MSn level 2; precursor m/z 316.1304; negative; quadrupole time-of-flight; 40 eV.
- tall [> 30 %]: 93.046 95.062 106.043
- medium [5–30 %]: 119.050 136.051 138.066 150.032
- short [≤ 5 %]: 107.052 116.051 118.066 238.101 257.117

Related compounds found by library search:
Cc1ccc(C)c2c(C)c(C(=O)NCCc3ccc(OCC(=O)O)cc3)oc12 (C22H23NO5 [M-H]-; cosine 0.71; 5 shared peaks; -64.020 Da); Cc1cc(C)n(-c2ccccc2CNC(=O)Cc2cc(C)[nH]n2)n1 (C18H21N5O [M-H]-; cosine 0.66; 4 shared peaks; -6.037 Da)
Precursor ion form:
[M-H]-
Neutral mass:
317.1376
What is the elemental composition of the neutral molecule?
C16H19N3O4
Fragment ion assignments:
136.051 C6H6N3O-; 119.050 C8H7O-; 106.043 C5H4N3-; 95.062 C5H7N2-; 93.046 C5H5N2-
Proposed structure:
COc1cc(C(=O)O)ccc1CCNC(=O)c1cc(C)n(C)n1
